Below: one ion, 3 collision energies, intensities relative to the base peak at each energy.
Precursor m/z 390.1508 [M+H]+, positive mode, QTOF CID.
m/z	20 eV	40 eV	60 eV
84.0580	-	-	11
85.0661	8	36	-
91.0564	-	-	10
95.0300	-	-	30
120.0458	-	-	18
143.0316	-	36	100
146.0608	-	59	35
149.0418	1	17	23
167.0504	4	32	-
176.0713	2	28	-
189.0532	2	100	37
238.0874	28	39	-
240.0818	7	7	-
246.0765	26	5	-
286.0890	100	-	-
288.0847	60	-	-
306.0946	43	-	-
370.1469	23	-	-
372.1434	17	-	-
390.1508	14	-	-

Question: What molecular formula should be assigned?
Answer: C18H22F3NO5
Question: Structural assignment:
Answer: CC(Oc1ccccc1C(F)(F)F)C(=O)N(CCC(=O)O)C1CCOCC1
Question: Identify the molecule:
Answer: 3-[N-(oxan-4-yl)-2-[2-(trifluoromethyl)phenoxy]propanamido]propanoic acid
